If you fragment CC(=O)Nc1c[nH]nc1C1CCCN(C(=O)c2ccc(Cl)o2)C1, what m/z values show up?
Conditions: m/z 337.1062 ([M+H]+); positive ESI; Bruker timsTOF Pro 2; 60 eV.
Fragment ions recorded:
72.9849 22 C3H2Cl+
94.0657 3 C6H8N+
95.0610 6 C5H7N2+
96.0567 26 C4H6N3+
96.0818 4 C6H10N+
100.9796 5 C4H2ClO+
106.0658 8 C7H8N+
121.0766 4 C7H9N2+
123.0923 3 C7H11N2+
128.9744 100 C5H2ClO2+
131.0608 3 C8H7N2+
133.0768 7 C8H9N2+
148.0877 3 C8H10N3+
149.0714 4 C8H9N2O+
150.1031 3 C8H12N3+
176.0823 4 C9H10N3O+
CCS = 174.5
